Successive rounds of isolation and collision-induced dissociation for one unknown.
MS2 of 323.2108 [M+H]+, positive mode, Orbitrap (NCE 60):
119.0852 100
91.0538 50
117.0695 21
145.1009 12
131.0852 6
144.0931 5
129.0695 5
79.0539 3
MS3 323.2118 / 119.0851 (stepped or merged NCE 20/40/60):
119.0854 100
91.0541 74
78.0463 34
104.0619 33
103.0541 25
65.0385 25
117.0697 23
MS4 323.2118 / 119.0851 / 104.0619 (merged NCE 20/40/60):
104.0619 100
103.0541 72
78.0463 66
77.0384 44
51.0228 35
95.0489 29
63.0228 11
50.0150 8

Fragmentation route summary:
C21H27N2O+, minus C12H16N2O gives C9H11+, minus CH3 gives C8H8+
Formula	C21H26N2O
Smiles	CCc1ccc(CC(C)(C)C=NNC(=O)Cc2ccccc2)cc1
